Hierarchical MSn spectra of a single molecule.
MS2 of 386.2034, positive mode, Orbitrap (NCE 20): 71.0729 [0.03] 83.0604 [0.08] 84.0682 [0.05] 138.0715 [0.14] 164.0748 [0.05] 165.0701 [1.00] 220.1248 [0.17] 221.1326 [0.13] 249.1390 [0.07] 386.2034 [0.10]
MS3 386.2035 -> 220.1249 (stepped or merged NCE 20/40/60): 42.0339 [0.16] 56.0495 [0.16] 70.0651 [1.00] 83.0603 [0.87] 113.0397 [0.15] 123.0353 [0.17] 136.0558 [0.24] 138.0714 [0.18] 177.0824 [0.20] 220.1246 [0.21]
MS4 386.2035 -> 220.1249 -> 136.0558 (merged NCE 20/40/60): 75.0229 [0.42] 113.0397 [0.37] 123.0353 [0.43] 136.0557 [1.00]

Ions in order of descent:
C25H25FN3+ -(C13H10)-> C12H15FN3+ -(C4H8N2)-> C8H7FN+
ADDUCT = [M+H]+
FORMULA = C25H24FN3
SMILES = CC(=NN1CCN(C2c3ccccc3-c3ccccc32)CC1)c1ccc(F)cc1
NAME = 4-(9H-fluoren-9-yl)-N-[(1E)-1-(4-fluorophenyl)ethylidene]piperazin-1-amine
